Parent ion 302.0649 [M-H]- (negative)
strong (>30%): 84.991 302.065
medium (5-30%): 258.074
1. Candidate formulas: C13H12F3NO4 (+1.1 ppm), C9H19FNO5PS (+5.3 ppm), C11H12ClF2N5O (+7.7 ppm); 50 CHNOPSFCl formulas within 10 ppm
2. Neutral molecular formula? C13H12F3NO4
3. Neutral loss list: CO2 (carbon dioxide) to 258.074
4. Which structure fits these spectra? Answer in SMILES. O=C(O)C1(C(=O)NCc2ccccc2OC(F)(F)F)CC1
5. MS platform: Bruker timsTOF Pro 2
6. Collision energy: 20 eV
7. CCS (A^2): 167.5
